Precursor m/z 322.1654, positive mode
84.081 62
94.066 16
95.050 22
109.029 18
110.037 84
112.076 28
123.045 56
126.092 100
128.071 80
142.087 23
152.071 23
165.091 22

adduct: [M+H]+
formula: C17H23NO5
groups: carboxylic acid; amide; benzene ring; piperidine
smiles: CCCOc1ccc(OCC(=O)N2CCCC(C(=O)O)C2)cc1
instrument: Bruker timsTOF Pro 2
collision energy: 40 eV
ccs: 183.2
